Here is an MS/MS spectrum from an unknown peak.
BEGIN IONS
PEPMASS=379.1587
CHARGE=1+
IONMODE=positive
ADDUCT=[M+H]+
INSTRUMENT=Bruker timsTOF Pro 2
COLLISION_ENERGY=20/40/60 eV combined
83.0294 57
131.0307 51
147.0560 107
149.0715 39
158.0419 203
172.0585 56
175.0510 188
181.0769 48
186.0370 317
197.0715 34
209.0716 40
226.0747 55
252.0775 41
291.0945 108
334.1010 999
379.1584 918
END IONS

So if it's [M+H]+, the molecule itself is 379.1587 - 1.0073 = 378.1514 Da.
For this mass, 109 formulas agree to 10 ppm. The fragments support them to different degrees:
C20H24ClFN2O2 +1.0 ppm, 98%
C11H20F2N10OS +1.0 ppm, 100%
C18H20F2N4O3 +2.8 ppm, 100%
Tied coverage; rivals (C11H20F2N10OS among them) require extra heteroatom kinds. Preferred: C18H20F2N4O3, +2.8 ppm, RDBE 10.
Annotated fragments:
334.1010 C16H14F2N3O3+, loss of dimethylamine or ethylamine (C2H7N)
291.0945 C15H13F2N2O2+, loss of C3H8N2O
186.0370 C8H6F2NO2+, loss of C10H15N3O
158.0419 C7H6F2NO+, loss of C11H15N3O2
149.0715 C8H9N2O+, loss of C10H12F2N2O2
The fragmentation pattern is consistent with CN(C)Cc1ccc(C(N)=O)cc1NC(=O)c1ccnc(OCC(F)F)c1, formula C18H20F2N4O3.
